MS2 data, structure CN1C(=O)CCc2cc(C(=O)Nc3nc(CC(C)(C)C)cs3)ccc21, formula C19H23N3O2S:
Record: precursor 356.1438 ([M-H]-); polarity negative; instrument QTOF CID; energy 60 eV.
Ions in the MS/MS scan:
<mzs>111.0027 160.0769 184.0521 185.0597 213.0529 228.0782</mzs>
<intensities>7 3 12 24 4 100</intensities>
<ion>"C4H3N2S-" "C10H10NO-" "" "" "" ""</ion>
